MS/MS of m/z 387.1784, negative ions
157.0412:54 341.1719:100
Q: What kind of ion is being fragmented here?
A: [M+HCOO]-
Q: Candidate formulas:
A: C17H22N6O2 (-0.7 ppm), C19H25F3O2 (-1.4 ppm), C15H32FO3PS (+2.4 ppm), C12H22F4N6O (+3.1 ppm), C22H27FS (-4.5 ppm); 42 CHNOPSFCl formulas within 10 ppm
Q: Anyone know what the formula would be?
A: C17H22N6O2
Q: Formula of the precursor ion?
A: C18H23N6O4-
Q: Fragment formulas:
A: 341.1719 C17H21N6O2-
Q: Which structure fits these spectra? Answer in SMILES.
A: N1(C(=O)Cc2ccc(-n3cnnn3)cc2)CCN(C(C)=O)CC1(C)C
Q: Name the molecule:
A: 1-(4-acetyl-2,2-dimethylpiperazin-1-yl)-2-[4-(1H-1,2,3,4-tetrazol-1-yl)phenyl]ethan-1-one
Q: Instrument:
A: Bruker timsTOF Pro 2
Q: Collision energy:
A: 20 eV
Q: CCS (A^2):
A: 197.2
